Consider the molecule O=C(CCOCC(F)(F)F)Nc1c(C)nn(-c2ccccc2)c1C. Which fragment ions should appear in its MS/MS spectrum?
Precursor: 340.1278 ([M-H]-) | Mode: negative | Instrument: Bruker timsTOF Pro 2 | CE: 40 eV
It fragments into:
- large (> 30 %): 68.996 99.006 79.000
- medium (5–30 %): 240.114
- small (≤ 5 %): 184.065 210.104 171.057 143.062
